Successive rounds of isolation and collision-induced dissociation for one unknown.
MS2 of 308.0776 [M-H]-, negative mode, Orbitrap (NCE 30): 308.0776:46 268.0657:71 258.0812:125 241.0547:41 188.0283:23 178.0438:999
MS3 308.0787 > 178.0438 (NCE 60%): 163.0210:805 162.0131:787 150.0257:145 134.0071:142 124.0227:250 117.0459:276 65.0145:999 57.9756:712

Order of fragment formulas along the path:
C13H12F2N5S- -(C5H4F2N2)-> C8H8N3S-
1. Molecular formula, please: C13H13F2N5S
2. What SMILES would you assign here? Cc1sc2ncnc(NCc3nccn3C(F)F)c2c1C
